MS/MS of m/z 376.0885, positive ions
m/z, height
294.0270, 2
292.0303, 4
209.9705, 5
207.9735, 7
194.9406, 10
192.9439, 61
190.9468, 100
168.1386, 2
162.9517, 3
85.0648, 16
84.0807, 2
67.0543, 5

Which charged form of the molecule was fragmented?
[M+H]+
Best-fit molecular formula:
C17H20Cl2FNO3
Calculated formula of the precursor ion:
C17H21Cl2FNO3+
Report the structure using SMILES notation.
C1CCOC1CN(CC1CCCO1)C(=O)c1cc(F)c(Cl)cc1Cl
Instrument:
Bruker timsTOF Pro 2
Which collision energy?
40 eV
Collision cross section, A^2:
179.9
